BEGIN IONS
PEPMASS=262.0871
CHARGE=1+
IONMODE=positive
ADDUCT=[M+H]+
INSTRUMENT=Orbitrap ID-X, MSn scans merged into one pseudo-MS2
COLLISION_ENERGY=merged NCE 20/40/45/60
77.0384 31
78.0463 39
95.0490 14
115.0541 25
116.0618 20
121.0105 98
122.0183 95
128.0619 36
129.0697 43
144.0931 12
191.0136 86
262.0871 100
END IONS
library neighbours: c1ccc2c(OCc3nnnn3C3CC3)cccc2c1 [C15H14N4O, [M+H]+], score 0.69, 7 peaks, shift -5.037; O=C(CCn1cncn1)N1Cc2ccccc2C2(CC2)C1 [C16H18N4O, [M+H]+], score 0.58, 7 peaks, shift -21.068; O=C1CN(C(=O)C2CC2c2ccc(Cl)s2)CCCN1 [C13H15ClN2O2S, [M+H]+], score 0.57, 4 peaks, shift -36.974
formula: C12H14F3NS
groups: secondary amine; thioether; benzene ring; piperidine; trifluoromethyl
smiles: c1cc(SC(F)(F)F)ccc1C1CCCNC1
